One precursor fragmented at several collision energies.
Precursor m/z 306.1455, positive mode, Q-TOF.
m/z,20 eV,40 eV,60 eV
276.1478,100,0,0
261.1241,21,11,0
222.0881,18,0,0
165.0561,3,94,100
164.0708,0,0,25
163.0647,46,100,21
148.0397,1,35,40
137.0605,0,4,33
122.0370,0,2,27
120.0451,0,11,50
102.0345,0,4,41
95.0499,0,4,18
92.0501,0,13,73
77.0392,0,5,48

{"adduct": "[M+H]+", "fragments": "222.0881 C10H12N3O3+; 137.0605 C8H9O2+; 122.0370 C5H4N3O+; 95.0499 C6H7O+; 77.0392 C6H5+", "formula": "C15H19N3O4", "smiles": "CCCCC(=O)Nc1nonc1-c1ccc(OC)c(OC)c1", "name": "N-[4-(3,4-dimethoxyphenyl)-1,2,5-oxadiazol-3-yl]pentanamide"}
